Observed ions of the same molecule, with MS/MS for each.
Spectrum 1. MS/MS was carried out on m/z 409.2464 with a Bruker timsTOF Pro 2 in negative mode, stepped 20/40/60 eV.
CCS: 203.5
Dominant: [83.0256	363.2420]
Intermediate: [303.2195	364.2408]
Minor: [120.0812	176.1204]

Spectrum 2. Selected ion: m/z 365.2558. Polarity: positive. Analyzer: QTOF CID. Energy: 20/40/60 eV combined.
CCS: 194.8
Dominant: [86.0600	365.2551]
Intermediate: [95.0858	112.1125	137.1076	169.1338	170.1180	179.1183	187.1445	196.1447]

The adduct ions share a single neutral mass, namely 364.2482 from 409.2464 as [M+HCOO]-; 364.2485 from 365.2558 as [M+H]+.
Formula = C19H32N4O3
Fragments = from the [M+HCOO]- precursor, 363.2420 C19H31N4O3-; 303.2195 C17H27N4O-; 176.1204 C10H14N3-; 83.0256 C3H3N2O-
Smiles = Cc1nc(C2(NC(=O)CCCNC(=O)C(C)(C)C)CCCCCC2)no1
